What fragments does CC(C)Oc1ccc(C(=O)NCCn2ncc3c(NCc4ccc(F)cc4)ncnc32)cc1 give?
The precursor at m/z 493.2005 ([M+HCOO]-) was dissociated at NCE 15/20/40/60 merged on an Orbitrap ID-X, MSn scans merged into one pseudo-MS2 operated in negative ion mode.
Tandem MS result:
strong [over 30%]	133.0393,242.0845,447.1948
medium [5 to 30%]	285.1264
weak [up to 5%]	41.9983,106.0285,119.0362,146.0471,240.0688,268.0999,283.1109
